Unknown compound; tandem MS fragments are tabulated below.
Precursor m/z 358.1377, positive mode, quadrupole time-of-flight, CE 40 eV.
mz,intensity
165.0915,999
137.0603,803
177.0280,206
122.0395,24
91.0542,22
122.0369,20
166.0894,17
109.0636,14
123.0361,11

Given [M+H]+, one obtains M = 358.1377 - 1.0073 = 357.1304 Da.
77 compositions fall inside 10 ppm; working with C16H18F3N3O3 (+1.1 ppm; RDBE 8).
Key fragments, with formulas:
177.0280 C6H4F3N2O+, loss of C10H15NO2
165.0915 C10H13O2+, loss of C6H6F3N3O
Product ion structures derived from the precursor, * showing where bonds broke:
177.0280 *C(=O)c1cnn(CC(F)(F)F)c1
165.0915 *Cc1ccc(OC)c(OCC)c1
Annotation: CCOc1cc(CNC(=O)c2cnn(CC(F)(F)F)c2)ccc1OC, C16H18F3N3O3
